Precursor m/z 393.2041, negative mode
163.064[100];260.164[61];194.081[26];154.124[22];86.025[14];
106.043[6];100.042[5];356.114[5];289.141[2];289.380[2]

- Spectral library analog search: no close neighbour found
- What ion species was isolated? [M+HCOO]-
- Exact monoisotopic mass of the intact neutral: 348.2049
- What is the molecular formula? C19H28N2O4
- Main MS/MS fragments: 260.164 C16H22NO2-; 194.081 C10H12NO3-; 163.064 C9H9NO2-; 154.124 C9H16NO-; 106.043 C7H6O-; 100.042 C4H6NO2-; 86.025 C3H4NO2-
- Substructures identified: amide; alcohol; benzene ring
- Molecular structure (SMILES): CC1CCC(NC(=O)COc2ccc(CC(=O)NCCO)cc2)CC1
- Instrument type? Bruker timsTOF Pro 2
- Energy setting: 40 eV
- Collision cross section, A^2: 191.0
